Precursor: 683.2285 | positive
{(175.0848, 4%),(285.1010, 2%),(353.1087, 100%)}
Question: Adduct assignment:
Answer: [2M+Na]+
Question: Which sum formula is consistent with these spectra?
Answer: C15H17F3N2O3
Question: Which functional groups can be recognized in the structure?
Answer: amide, benzene ring, pyrrolidine, aryl fluoride
Question: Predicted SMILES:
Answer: O=C(NCCC(=O)N1CCCC1)c1ccc(F)cc1OC(F)F
Question: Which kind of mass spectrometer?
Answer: Bruker timsTOF Pro 2
Question: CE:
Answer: 20/40/60 eV combined
Question: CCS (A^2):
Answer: 247.6
